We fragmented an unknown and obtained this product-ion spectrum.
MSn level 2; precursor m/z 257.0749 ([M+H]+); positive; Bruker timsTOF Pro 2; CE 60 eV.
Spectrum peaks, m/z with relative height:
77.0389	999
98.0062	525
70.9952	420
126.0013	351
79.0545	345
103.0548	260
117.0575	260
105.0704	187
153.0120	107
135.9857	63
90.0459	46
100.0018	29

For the [M+H]+ case the neutral comes to 257.0749 - 1.0073 = 256.0676 Da.
With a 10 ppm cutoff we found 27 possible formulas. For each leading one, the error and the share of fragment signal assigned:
C11H13FN2O2S -2.2 ppm, 98%
C14H12N2OS +2.3 ppm, 98%
C9H12F4N2S +7.4 ppm, 69%
C7H9FN8S +8.3 ppm, 83%
Parsimony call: C14H12N2OS (+2.3 ppm, RDBE 10) beats C11H13FN2O2S, which covers the fragments equally but needs more heteroatom kinds.
Going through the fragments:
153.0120 C6H5N2OS+, loss of C8H8
105.0704 C8H9+, loss of C6H4N2OS
103.0548 C8H7+, loss of C6H6N2OS
79.0545 C6H7+, loss of C8H6N2OS
77.0389 C6H5+, loss of C8H8N2OS; phenyl
Substructures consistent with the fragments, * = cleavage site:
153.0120 *Oc1ncnc2ccsc12
105.0704 *c1cc(C)ccc1C
103.0548 *c1cc(C)ccc1C
Taken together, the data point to 4-(2,5-dimethylphenoxy)thieno[3,2-d]pyrimidine (C14H12N2OS; Cc1ccc(C)c(Oc2ncnc3ccsc23)c1).
